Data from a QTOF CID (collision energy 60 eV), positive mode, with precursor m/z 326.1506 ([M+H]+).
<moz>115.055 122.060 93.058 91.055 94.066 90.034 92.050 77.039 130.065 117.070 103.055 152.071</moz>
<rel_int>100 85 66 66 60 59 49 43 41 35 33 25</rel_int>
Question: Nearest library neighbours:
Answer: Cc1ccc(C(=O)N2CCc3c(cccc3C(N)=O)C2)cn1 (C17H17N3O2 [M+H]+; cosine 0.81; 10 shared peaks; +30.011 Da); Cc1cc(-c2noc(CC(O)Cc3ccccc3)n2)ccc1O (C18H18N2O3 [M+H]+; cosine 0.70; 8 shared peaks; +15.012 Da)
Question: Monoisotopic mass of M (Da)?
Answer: 325.1426
Question: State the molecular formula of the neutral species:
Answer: C18H19N3O3
Question: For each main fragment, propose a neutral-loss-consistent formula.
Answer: 122.060 C7H8NO+, 115.055 C9H7+, 93.058 C6H7N+
Question: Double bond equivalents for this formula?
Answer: 11
Question: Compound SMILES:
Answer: COCc1cncc(C(=O)N2CCc3c(cccc3C(N)=O)C2)c1
